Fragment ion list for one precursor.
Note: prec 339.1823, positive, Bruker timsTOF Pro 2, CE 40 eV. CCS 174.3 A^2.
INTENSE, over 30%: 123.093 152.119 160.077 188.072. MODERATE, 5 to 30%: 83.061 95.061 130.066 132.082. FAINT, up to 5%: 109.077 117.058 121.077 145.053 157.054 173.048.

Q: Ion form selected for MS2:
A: [M+H]+
Q: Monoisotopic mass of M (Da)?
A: 338.1743
Q: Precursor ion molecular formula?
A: C19H23N4O2+
Q: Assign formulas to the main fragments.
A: 188.072 C11H10NO2+; 160.077 C10H10NO+; 152.119 C8H14N3+
Q: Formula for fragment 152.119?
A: C8H14N3+
Q: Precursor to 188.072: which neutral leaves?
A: C8H13N3
Q: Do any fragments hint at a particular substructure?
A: 130.066 = indolylmethyl (quinolinium)
Q: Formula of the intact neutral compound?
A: C19H22N4O2
Q: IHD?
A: 11
Q: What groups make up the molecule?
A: amide; methoxy; benzene ring; indole; pyrrolidine; imidazole
Q: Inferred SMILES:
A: c1ccc2[nH]cc(CC(=O)N3CCC(c4nccn4C)C3)c2c1OC
